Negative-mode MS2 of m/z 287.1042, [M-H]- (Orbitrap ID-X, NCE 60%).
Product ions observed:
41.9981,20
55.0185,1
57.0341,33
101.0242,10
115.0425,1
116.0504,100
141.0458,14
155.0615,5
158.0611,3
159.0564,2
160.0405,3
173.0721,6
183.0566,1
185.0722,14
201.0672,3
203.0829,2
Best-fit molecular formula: C15H16N2O4. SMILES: c1cc(C(=O)N2CCOCC2CC(=O)O)c2[nH]ccc2c1.
